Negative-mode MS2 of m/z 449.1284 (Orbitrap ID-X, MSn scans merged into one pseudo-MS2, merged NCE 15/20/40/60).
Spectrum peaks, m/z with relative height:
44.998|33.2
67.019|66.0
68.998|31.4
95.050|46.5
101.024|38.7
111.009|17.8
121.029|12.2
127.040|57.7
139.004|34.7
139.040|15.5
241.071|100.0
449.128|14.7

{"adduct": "[M+HCOO]-", "neutral_mass": "404.1319", "precursor_ion": "C18H25O13-", "fragments": "241.071 C11H13O6-, 139.004 C6H3O4-, 127.040 C6H7O3-, 101.024 C4H5O3-, 95.050 C6H7O-, 68.998 C3HO2-, 67.019 C4H3O-, 44.998 CHO2-", "formula": "C17H24O11", "rdbe": "6", "class": "Prenol lipids / Terpene glycosides", "np_class": "Terpenoids > Monoterpenoids > Iridoids monoterpenoids", "groups": "ester, ketone, alcohol, methoxy, glycoside", "smiles": "COC(=O)C1=COC(OC2OC(CO)C(O)C(O)C2O)C2C(C)CC(=O)C12O", "name": "Hastatoside"}
